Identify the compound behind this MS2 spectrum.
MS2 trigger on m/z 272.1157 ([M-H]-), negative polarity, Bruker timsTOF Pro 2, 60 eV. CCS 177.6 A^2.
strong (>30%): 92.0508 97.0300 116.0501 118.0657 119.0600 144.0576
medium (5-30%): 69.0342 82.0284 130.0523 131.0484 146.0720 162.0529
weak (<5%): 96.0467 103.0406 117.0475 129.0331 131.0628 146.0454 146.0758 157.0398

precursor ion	C13H14N5O2-
formula	C13H15N5O2
rdbe	9
smiles	O=C(Nc1ccc(Cc2nnn[nH]2)cc1)C1(O)CCC1
